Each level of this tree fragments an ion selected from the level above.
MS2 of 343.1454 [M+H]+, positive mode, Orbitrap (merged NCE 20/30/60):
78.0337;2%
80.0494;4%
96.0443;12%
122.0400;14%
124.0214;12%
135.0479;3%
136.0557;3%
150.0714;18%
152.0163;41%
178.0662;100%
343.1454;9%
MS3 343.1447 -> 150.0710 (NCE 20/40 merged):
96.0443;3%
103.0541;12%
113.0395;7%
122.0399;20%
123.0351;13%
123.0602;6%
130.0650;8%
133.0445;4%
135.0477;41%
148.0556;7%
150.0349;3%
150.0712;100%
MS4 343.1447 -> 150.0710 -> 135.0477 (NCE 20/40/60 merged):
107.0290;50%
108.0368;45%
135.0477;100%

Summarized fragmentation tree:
C19H20FN2O3+ -(C10H11NO3)-> C9H9FN+ -(CH3)-> C8H6FN+
1. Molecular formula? C19H19FN2O3
2. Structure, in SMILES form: Cc1ccccc1OCC(=O)NC1CC(=O)N(c2ccc(F)cc2)C1
